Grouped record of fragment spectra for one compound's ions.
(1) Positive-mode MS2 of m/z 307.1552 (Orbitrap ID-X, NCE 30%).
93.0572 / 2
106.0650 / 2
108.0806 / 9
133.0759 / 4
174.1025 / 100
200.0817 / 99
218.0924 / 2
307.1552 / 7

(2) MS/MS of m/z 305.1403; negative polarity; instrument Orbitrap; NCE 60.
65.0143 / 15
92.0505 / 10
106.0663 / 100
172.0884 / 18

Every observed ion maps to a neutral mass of 306.1479 from 307.1552 as [M+H]+; 306.1476 from 305.1403 as [M-H]-.
1. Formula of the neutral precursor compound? C18H18N4O
2. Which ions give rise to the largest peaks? from the [M-H]- precursor, 172.0884 C10H10N3-; 106.0663 C7H8N-; 92.0505 C6H6N-
3. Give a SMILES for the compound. Cc1ccc(NC(=O)Nc2cc(C)nn2-c2ccccc2)cc1
